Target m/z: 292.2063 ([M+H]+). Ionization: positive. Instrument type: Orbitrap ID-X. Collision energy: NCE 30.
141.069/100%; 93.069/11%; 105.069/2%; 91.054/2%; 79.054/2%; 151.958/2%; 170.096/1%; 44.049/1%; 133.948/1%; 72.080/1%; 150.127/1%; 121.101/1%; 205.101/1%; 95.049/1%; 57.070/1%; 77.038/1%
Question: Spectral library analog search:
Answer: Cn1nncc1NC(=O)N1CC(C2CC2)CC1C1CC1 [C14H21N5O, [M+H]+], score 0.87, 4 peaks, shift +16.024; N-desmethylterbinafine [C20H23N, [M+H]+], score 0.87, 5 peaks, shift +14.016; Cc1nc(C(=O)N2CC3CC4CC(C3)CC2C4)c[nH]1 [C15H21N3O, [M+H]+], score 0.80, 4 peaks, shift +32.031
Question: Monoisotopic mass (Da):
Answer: 291.1987
Question: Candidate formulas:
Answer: C21H25N (+1.1 ppm), C18H26FNO (-2.8 ppm), C13H29N3O2S (+3.3 ppm); 4 CHNOPSFCl formulas within 5 ppm
Question: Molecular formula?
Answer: C21H25N
Question: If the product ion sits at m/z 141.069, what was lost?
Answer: C10H17N
Question: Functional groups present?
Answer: tertiary amine, benzene ring, alkyne
Question: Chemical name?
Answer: terbinafine
Question: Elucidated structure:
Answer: CN(CC=CC#CC(C)(C)C)Cc1cccc2ccccc12
